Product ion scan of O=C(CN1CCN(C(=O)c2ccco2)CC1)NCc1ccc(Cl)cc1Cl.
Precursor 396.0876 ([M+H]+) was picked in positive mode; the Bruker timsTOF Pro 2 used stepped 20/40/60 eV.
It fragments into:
95.013; 99 <C5H3O2+> / 99.092; 20 <C5H11N2+> / 138.056; 60 <C7H8NO2+> / 164.071; 36 <C9H10NO2+> / 193.098; 100 <C10H13N2O2+> / 396.089; 49 <C18H20Cl2N3O3+>
